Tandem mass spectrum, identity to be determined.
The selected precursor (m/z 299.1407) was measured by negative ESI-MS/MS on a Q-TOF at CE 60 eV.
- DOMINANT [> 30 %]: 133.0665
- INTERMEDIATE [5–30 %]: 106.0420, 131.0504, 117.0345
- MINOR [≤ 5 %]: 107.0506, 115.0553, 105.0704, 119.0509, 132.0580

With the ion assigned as [M-H]-, the free molecule has mass 299.1407 + 1.0073 = 300.1480.
Mass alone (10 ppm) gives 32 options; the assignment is C17H20N2O3, error +1.9 ppm, RDBE 9.
Candidate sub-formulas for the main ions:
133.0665 C9H9O-, loss of C8H10N2O2
131.0504 C9H7O-, loss of C8H12N2O2
117.0345 C8H5O-, loss of C9H14N2O2
107.0506 C7H7O-, loss of C10H12N2O2
106.0420 C7H6O-, loss of C10H13N2O2
Which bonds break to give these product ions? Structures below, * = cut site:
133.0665 *C1COc2ccccc2C1
131.0504 *C1COc2ccccc2C1
117.0345 *COc1ccccc1C*
The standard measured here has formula C17H20N2O3 and structure CCc1noc(C)c1CNC(=O)C1COc2ccccc2C1.
